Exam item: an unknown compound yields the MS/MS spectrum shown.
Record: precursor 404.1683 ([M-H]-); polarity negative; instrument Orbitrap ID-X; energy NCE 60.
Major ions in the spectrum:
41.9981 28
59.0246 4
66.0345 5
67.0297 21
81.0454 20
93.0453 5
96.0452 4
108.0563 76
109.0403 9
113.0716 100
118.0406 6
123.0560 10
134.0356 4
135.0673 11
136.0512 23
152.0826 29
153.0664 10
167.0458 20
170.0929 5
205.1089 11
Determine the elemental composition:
C17H23N7O5
Identity:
Taltirelin
Tentative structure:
CN1C(=O)CC(C(=O)NC(Cc2cnc[nH]2)C(=O)N2CCCC2C(N)=O)NC1=O
